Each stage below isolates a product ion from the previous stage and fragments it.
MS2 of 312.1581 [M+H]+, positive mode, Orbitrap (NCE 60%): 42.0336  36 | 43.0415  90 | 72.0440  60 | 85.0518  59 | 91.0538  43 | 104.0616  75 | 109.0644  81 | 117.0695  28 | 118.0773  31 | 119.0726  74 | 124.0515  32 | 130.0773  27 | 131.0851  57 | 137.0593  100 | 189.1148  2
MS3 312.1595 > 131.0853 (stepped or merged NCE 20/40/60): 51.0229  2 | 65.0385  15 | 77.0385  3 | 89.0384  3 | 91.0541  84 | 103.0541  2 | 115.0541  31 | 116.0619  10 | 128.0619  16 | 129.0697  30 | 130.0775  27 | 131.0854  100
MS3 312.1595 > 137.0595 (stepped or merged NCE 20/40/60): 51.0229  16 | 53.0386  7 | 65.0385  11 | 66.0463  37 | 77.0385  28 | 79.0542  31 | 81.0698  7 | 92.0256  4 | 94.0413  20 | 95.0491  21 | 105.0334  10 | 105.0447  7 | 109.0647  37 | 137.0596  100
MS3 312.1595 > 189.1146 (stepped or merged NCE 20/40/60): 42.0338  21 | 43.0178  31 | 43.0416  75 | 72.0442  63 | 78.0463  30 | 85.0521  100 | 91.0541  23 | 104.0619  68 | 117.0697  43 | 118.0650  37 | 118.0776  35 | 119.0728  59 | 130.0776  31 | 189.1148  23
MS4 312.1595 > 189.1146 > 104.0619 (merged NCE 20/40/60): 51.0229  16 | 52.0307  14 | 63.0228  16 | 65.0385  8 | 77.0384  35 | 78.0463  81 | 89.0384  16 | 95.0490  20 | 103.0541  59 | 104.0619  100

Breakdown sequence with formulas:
C19H22NO3+ -(C9H11NO3)-> C10H11+
C19H22NO3+ -(C11H13NO)-> C8H9O2+
C19H22NO3+ -(C7H7O2)-> C12H15NO+ -(C4H7NO)-> C8H8+
{"formula": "C19H21NO3", "smiles": "COc1ccc(OCC(=O)N2CCC(c3ccccc3)C2)cc1", "name": "2-(4-methoxyphenoxy)-1-(3-phenylpyrrolidin-1-yl)ethanone"}
